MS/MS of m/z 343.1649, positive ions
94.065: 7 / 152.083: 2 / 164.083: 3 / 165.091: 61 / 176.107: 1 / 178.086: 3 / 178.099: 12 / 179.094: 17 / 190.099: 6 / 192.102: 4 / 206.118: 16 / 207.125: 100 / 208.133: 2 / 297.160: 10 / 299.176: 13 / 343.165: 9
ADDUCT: [M+H]+
CANDIDATE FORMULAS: C11H26N4O6S (+0.9 ppm), C19H22N2O4 (-1.0 ppm), C9H24Cl2N10 (+4.0 ppm), C12H27FN4O2S2 (+4.9 ppm); 28 CHNOPSFCl formulas within 5 ppm
FORMULA: C19H22N2O4
FRAGMENTS: 299.176 C18H23N2O2+; 207.125 C12H17NO2+; 206.118 C12H16NO2+; 179.094 C10H13NO2+; 165.091 C10H13O2+
SMILES: COc1cc2c(cc1OC)CCN(C(C(=O)O)c1cccnc1)CC2
NAME: 2-(7,8-dimethoxy-2,3,4,5-tetrahydro-1H-3-benzazepin-3-yl)-2-(pyridin-3-yl)acetic acid
INSTRUMENT: Orbitrap ID-X
COLLISION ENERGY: NCE 30%
